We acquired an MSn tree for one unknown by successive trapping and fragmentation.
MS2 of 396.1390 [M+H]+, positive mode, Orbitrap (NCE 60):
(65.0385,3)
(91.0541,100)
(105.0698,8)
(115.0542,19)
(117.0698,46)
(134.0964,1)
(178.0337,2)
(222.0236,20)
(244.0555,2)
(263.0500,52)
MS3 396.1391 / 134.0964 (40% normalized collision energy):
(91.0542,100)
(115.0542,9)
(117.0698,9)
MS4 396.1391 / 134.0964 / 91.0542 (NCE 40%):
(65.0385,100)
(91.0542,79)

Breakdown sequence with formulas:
C16H17F3N7O2+, minus C7H5F3N6O2 gives C9H12N+, minus C2H5N gives C7H7+
FORMULA	C16H16F3N7O2
SMILES	Cc1nc(C(=O)NC(CO)Cc2ccccc2)nn1-c1n[nH]c(C(F)(F)F)n1
